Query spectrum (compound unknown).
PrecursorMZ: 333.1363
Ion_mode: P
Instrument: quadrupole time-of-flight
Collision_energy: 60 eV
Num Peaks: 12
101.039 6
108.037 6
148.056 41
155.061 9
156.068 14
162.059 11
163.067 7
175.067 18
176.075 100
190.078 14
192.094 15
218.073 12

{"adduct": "[M+H]+", "neutral_mass": "332.1285", "precursor_ion": "C16H18FN4O3+", "fragments": "192.094 C10H11FN3+; 190.078 C10H9FN3+; 176.075 C10H9FN2+; 175.067 C10H8FN2+; 148.056 C9H7FN+", "formula": "C16H17FN4O3", "rdbe": "10", "name": "N-{[3-fluoro-4-(1H-imidazol-1-yl)phenyl]methyl}-2-(3-oxomorpholin-4-yl)acetamide", "smiles": "O=C(CN1CCOCC1=O)NCc1ccc(-n2ccnc2)c(F)c1"}
